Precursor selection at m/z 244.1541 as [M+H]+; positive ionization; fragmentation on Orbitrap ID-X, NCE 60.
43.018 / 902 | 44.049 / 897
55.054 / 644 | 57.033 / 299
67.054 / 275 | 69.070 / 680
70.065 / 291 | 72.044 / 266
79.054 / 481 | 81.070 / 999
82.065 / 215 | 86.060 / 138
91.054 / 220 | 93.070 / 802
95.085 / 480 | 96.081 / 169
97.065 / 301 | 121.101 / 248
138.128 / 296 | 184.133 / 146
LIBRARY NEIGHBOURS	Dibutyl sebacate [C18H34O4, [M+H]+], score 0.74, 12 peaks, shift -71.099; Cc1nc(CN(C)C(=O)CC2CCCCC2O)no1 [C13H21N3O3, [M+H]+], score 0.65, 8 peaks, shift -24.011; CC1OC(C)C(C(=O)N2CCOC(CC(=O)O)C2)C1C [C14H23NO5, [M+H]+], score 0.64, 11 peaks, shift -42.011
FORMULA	C12H21NO4
CLASS	Fatty Acyls / Fatty acids and conjugates
SMILES	CC(=O)NC(C)C(=O)CCCCC(C)C(=O)O
